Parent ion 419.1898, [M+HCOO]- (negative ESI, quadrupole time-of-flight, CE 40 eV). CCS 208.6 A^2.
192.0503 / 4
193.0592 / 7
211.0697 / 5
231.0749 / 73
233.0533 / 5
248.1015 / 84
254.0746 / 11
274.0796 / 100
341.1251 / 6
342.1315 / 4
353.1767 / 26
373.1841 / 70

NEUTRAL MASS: 374.1918
FORMULA: C20H24F2N4O
SMILES: CCN(CC1CC1)C(=O)NC1CCc2nc(-c3ccc(F)cc3F)cn2C1
NAME: 3-(cyclopropylmethyl)-1-[2-(2,4-difluorophenyl)-5H,6H,7H,8H-imidazo[1,2-a]pyridin-6-yl]-3-ethylurea
